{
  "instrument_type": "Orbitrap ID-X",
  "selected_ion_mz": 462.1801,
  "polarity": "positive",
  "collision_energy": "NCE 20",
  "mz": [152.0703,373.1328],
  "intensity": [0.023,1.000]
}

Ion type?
[M+H]+
exact_mass_neutral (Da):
461.1733
Based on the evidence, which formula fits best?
C21H27N5O5S
Note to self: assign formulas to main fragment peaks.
373.1328 C18H21N4O3S+
What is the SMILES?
Cc1n[nH]c(C)c1Cc1sc2c(c1C(=O)N1CC(O)CO1)c(=O)n(C)c(=O)n2CC(C)C
What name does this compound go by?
AR-C155858
